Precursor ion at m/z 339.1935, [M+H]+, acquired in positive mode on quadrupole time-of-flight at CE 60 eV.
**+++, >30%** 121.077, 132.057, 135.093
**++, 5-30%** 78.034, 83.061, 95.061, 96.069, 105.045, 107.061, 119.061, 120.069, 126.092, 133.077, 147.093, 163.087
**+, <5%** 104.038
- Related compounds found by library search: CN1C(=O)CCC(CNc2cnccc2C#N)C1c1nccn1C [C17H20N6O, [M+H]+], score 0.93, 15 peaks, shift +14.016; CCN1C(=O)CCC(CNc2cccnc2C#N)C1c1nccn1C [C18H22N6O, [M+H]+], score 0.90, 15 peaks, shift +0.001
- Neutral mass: 338.1855
- What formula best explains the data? C18H22N6O
- Mass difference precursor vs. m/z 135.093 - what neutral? C10H12N4O
- Identify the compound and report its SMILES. CCN1C(=O)CCC(CNc2ccnc(C#N)c2)C1c1nccn1C
